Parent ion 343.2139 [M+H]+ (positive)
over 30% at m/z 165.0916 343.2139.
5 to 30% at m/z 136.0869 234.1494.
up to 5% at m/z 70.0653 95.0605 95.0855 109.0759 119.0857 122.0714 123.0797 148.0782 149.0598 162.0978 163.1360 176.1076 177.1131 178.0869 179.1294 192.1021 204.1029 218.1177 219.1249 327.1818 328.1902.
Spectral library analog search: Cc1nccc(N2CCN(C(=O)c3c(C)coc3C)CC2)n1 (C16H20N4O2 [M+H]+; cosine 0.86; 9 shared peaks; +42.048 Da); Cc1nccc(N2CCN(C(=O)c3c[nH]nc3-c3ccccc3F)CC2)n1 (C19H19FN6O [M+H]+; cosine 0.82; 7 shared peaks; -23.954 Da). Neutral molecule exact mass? 342.2056. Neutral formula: C19H26N4O2. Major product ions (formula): 234.1494 C14H20NO2+, 179.1294 C9H15N4+, 165.0916 C10H13O2+, 136.0869 C7H10N3+, 122.0714 C6H8N3+. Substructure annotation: amide; piperazine; furan; pyrimidine. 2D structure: Cc1nccc(N2CCN(C(=O)c3cc(C(C)(C)C)oc3C)CC2)n1. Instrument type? Bruker timsTOF Pro 2. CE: stepped 20/40/60 eV. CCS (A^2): 196.2.
